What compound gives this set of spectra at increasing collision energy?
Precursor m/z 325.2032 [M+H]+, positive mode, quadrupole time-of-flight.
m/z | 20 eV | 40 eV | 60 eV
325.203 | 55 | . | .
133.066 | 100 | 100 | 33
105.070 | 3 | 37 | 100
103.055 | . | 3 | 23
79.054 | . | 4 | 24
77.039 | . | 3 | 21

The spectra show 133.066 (C9H9O+) as the strongest signal at low energy, with 105.070 (C8H9+) taking its place at high energy.
1. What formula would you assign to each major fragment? 133.066 C9H9O+, 105.070 C8H9+, 103.055 C8H7+, 77.039 C6H5+
2. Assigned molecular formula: C19H24N4O
3. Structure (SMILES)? Cc1ccc(C(=O)N2CCC(c3n[nH]c(C4CC4)n3)CC2)c(C)c1
4. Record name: 4-(5-cyclopropyl-1H-1,2,4-triazol-3-yl)-1-(2,4-dimethylbenzoyl)piperidine
